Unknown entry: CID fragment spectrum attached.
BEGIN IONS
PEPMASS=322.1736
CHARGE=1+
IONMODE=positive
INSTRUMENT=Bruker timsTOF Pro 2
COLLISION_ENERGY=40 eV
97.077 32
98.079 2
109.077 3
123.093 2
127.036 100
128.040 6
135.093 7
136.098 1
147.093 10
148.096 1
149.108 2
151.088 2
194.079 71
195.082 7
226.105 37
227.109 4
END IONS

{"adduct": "[M+H]+", "neutral_mass": "321.1653", "fragments": "226.105 C12H14F2NO+, 194.079 C11H10F2N+, 127.036 C7H5F2+, 97.077 C5H9N2+", "formula": "C17H21F2N3O", "rdbe": "8", "groups": "methoxy, tertiary amine, benzene ring, pyrrolidine, imidazole, aryl fluoride", "smiles": "COC1CC(c2nc(C)c(C)[nH]2)N(Cc2cc(F)ccc2F)C1"}
